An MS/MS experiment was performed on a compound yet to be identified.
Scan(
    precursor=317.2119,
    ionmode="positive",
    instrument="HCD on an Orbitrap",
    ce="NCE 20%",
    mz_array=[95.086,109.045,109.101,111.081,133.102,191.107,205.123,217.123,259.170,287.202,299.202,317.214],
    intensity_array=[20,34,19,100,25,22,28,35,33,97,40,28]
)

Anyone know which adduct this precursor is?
[M+H-H2O]+
Precursor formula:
C20H29O3+
Fragment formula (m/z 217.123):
C14H17O2+
NEUTRAL_LOSSES:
H2O (water) to 299.202, CH2O (formaldehyde) to 287.202
What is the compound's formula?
C20H30O4
What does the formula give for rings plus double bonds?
6
Functional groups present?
lactone, alcohol
Identify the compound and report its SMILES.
CC1=C(CCC2=CCOC2=O)C2(C)CCC(O)C(C)(CO)C2CC1
What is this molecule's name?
Deoxyandrographolide
Source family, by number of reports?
Acanthaceae
